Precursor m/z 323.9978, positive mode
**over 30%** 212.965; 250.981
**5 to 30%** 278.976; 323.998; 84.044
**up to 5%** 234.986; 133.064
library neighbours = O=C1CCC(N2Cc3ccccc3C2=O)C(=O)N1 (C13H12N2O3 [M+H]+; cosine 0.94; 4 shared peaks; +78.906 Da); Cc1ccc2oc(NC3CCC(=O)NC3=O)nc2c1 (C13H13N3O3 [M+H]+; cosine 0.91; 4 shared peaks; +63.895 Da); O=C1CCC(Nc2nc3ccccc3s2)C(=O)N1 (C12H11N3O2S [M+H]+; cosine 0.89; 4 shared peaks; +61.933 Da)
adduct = [M+H]+
formula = C12H10BrN3O3
fragments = 278.976 C11H8BrN2O2+; 250.981 C10H8BrN2O+; 212.965 C7H6BrN2O+; 84.044 C4H6NO+
neutral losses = CH3NO (formamide (or NH3 + CO)) to 278.976
smiles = O=C1CCC(N2Cc3cc(Br)cnc3C2=O)C(=O)N1
instrument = Orbitrap ID-X
collision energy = 30% (normalized)
